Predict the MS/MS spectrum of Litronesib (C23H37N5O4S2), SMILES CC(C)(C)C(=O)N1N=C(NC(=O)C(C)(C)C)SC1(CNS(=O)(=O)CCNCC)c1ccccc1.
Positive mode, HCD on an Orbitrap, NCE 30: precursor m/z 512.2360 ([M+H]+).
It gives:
(220.1006 | 100.0)
(57.0697 | 67.9)
(133.0758 | 23.4)
(161.0727 | 20.4)
(258.1482 | 13.3)
(138.0581 | 9.6)
(274.1015 | 9.2)
(245.1325 | 8.8)
(268.1123 | 8.4)
(259.1565 | 8.1)
(187.1232 | 8.1)
(156.1382 | 6.9)
